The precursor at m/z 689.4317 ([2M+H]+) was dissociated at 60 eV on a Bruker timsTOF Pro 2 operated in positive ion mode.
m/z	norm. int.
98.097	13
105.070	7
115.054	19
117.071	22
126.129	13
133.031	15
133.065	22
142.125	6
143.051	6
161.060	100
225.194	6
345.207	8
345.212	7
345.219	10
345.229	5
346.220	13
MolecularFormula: C20H28N2O3. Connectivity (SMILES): CC1CN(C2CCN(C(=O)c3ccccc3OC3CC3)CC2)CCO1. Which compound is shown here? 4-[1-(2-cyclopropoxybenzoyl)piperidin-4-yl]-2-methylmorpholine.
